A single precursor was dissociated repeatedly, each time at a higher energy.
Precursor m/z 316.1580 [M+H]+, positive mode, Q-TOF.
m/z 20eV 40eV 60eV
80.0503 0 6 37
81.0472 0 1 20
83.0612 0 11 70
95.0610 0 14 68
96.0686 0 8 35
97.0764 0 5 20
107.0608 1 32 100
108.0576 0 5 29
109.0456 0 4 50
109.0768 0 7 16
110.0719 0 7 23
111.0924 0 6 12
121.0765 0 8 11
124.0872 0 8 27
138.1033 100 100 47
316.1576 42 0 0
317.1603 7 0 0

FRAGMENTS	124.0872 C6H10N3+, 121.0765 C7H9N2+, 109.0456 C7H6F+, 107.0608 C6H7N2+, 97.0764 C5H9N2+, 83.0612 C4H7N2+
FORMULA	C16H18FN5O
SMILES	Cc1ccc(-c2noc(C(C)Nc3cnn(C)c3C)n2)cc1F
NAME	N-{1-[3-(3-fluoro-4-methylphenyl)-1,2,4-oxadiazol-5-yl]ethyl}-1,5-dimethyl-1H-pyrazol-4-amine
